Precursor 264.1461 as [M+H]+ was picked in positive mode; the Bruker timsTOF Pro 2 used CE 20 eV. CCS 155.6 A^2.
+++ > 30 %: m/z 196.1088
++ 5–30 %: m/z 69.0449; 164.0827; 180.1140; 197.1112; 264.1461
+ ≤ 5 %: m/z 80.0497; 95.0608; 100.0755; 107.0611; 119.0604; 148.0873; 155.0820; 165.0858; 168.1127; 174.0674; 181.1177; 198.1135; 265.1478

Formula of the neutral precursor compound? C12H17N5O2. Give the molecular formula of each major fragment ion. 196.1088 C9H14N3O2+; 180.1140 C9H14N3O+; 164.0827 C8H10N3O+; 69.0449 C3H5N2+. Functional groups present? methoxy, tertiary amine, pyrrolidine, imidazole. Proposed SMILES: COC1CC(c2ncc[nH]2)N(Cc2nc(C)no2)C1.
